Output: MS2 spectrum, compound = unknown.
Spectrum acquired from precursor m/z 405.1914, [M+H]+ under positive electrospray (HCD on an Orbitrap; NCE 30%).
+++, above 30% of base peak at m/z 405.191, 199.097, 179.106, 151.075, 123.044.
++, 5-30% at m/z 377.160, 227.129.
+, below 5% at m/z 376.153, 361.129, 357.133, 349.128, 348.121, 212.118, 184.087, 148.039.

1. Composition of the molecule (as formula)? C23H24N4O3
2. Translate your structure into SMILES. CCOc1ccc(Cc2nc(-c3cccc(-c4ccnn4C)c3)no2)cc1OCC
3. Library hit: 5-[(3,4-DIETHOXYPHENYL)METHYL]-3-[3-(1-METHYL-1H-PYRAZOL-5-YL)PHENYL]-1,2,4-OXADIAZOLE
